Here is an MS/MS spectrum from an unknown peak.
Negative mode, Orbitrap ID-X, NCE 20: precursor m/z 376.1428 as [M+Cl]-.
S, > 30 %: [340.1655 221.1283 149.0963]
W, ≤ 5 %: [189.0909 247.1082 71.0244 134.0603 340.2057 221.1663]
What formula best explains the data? C19H23N3O3. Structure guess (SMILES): Cc1ccc(C(C)C)c(OCC(=O)NNC(=O)Nc2ccccc2)c1.
